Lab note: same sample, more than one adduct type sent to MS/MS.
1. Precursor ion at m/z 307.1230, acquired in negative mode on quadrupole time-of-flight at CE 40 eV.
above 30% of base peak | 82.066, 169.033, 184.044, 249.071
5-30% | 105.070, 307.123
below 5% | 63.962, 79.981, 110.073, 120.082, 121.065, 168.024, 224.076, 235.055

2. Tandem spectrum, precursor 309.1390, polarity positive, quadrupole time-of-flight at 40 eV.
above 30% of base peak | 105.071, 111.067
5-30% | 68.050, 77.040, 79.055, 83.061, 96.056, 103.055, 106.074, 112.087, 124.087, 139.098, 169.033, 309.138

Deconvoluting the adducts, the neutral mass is 308.1303 from 307.1230 as [M-H]-, 308.1317 from 309.1390 as [M+H]+.
Question: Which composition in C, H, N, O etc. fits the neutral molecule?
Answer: C14H20N4O2S
Question: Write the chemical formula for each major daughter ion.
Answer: from the [M-H]- precursor, 184.044 C8H10NO2S-, 169.033 C8H9O2S-, 105.070 C8H9-
Question: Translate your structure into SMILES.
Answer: CCc1ccccc1S(=O)(=O)NCc1c(C)nnn1CC
